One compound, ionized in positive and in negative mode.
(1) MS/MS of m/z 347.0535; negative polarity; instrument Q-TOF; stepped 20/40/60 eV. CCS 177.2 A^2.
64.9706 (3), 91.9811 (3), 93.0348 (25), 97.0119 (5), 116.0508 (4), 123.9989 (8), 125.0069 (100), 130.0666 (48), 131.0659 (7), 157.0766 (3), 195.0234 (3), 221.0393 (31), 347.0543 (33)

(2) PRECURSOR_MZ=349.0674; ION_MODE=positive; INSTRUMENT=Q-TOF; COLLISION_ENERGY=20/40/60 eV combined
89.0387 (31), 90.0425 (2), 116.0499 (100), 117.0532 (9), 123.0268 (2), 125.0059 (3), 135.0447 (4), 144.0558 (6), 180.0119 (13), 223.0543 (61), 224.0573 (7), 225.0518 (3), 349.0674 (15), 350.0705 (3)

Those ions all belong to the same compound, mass 348.0608 from 347.0535 as [M-H]-; 348.0601 from 349.0674 as [M+H]+.
formula: C16H16N2O3S2
fragments: from the [M-H]- precursor, 221.0393 C10H9N2O2S-, 125.0069 C6H5OS-, 123.9989 C6H4OS-, 116.0508 C8H6N-, 97.0119 C5H5S-
smiles: Cc1cc(C#N)ccc1S(=O)(=O)NCCS(=O)c1ccccc1
